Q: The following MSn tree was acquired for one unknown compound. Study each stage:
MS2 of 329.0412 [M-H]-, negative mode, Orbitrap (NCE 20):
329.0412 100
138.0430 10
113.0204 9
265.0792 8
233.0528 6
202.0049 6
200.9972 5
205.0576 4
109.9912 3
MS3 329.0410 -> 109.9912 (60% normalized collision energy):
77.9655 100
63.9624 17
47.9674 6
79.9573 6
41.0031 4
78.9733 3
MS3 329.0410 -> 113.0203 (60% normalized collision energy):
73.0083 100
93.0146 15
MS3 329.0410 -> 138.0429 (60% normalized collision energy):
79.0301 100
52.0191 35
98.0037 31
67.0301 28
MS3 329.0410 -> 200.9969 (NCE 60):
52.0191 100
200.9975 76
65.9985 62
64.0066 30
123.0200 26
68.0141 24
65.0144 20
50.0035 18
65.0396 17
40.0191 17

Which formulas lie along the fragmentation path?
C13H11F2N2O4S- -(C7H8N2O4S)-> C6H3F2-
C13H11F2N2O4S- -(C7H5F2O2S)-> C6H6N2O2-
C13H11F2N2O4S- -(C7H6F2)-> C6H5N2O4S-
1. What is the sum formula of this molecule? C13H12F2N2O4S
2. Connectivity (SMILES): COC(=O)C1=CN(Cc2cc(F)cc(F)c2)S(=O)(=O)N=C1C
